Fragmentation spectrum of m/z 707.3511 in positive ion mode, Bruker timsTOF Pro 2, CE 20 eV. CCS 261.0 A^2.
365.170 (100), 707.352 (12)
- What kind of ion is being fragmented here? [2M+Na]+
- Write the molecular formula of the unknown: C17H22N6O2
- Key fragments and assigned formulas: 365.170 C17H22N6NaO2+
- Double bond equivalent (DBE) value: 10
